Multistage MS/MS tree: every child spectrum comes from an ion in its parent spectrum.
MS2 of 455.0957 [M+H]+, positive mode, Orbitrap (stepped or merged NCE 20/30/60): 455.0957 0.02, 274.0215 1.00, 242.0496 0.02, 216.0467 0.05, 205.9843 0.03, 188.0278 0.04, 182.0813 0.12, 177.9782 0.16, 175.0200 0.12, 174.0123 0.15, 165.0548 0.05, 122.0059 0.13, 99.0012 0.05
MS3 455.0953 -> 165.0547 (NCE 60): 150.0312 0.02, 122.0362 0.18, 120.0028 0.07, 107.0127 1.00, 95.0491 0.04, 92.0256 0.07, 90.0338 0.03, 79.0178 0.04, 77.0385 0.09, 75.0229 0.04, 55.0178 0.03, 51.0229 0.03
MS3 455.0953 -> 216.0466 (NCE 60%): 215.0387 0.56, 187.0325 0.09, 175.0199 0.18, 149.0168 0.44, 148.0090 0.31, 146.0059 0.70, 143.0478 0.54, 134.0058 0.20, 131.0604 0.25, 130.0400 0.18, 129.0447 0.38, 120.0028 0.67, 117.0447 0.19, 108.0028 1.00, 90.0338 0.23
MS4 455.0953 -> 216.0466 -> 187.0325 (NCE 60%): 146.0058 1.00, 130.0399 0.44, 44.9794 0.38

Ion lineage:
C20H19N6O3S2+ -(C11H10N6S2)-> C9H9O3+
formula: C20H18N6O3S2
smiles: COc1cccc(OC)c1C(=O)NC(=S)Nc1cccc(-c2nn3c(C)nnc3s2)c1
